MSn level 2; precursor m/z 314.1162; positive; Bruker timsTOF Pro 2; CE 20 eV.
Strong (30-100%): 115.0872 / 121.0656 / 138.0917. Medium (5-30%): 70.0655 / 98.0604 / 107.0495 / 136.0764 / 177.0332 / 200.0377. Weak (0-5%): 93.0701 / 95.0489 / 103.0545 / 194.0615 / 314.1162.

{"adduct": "[M+H]+", "formula": "C13H19N3O4S", "diagnostic_ions": "70.0655 = pyrrolinium (proline/pyrrolidine immonium)", "groups": "lactam, sulfonamide, pyrrolidine, furan", "smiles": "O=C1CCC(CNS(=O)(=O)N2CCCC2c2ccco2)N1"}
